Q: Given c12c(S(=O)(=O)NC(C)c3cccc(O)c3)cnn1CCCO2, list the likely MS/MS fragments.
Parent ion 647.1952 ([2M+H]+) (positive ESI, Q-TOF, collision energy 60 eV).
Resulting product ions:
#mass	Relative intensity	annotation
103.0561	5
121.0652	50	C8H9O+
125.0712	18	C6H9N2O+
139.0511	4
187.0181	43
204.0441	100
Ion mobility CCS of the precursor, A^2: 240.3
